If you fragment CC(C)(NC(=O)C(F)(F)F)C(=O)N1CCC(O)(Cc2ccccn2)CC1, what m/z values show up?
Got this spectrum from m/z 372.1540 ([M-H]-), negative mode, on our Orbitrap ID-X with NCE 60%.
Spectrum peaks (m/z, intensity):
41.998 : 9 / 68.996 : 100 / 92.051 : 83 / 127.052 : 50
